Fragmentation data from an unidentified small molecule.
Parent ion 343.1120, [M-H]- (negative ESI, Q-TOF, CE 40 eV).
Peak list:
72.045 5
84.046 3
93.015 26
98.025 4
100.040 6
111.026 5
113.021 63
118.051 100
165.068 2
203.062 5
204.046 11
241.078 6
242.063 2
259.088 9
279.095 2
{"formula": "C15H18F2N2O5", "name": "3-{4-[(2,4-difluorophenyl)formamido]butanamido}-2-hydroxy-2-methylpropanoic acid", "smiles": "CC(O)(CNC(=O)CCCNC(=O)c1ccc(F)cc1F)C(=O)O"}
